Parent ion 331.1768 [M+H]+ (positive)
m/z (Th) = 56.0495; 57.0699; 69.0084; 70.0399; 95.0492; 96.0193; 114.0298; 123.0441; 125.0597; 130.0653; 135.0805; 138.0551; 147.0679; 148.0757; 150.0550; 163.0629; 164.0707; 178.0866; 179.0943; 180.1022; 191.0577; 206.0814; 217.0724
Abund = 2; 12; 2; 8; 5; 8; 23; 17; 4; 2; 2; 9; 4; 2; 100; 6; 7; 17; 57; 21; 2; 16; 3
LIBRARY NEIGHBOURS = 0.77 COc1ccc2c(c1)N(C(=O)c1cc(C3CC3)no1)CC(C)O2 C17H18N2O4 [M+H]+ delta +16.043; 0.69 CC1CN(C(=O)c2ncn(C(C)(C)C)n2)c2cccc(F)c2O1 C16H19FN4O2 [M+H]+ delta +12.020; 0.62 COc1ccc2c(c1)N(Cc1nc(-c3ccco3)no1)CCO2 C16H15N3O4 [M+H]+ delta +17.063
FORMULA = C17H22N4O3
DIAGNOSTIC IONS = 57.0699 = butyl cation
SMILES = COc1ccc2c(c1)N(C(=O)c1ncn(C(C)(C)C)n1)CC(C)O2
INSTRUMENT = Orbitrap ID-X
COLLISION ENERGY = NCE 60
